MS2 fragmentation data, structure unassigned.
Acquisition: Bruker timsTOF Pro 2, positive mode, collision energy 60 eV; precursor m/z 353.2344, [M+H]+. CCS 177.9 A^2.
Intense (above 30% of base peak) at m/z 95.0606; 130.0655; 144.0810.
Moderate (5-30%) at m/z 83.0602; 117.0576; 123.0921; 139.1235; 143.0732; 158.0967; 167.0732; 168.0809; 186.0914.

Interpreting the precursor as [M+H]+ gives M = 353.2344 - 1.0073, i.e. 352.2271 Da.
Even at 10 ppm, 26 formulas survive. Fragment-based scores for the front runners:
C18H29FN4O2 -0.9 ppm, 90%
C21H28N4O +2.3 ppm, 100%
C14H25FN10 +6.7 ppm, 93%
C21H28N4O explains the most fragment signal, so it is taken as the formula (+2.3 ppm, 10 rings plus double bonds).
Which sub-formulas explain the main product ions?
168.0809 C12H10N+, loss of C9H19N3O
144.0810 C10H10N+, loss of C11H19N3O
143.0732 C10H9N+, loss of C11H20N3O
130.0655 C9H8N+, loss of C12H21N3O; indolylmethyl (quinolinium)
95.0606 C5H7N2+, loss of C16H22N2O
Explained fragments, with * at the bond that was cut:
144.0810 *CCc1c[nH]c2ccccc12
143.0732 *CCc1c[nH]c2ccccc12
130.0655 *Cc1c[nH]c2ccccc12
95.0606 *C(*)c1ccnn1C
Correct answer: CC(C)C(CNC(=O)CCCc1c[nH]c2ccccc12)c1ccnn1C with formula C21H28N4O
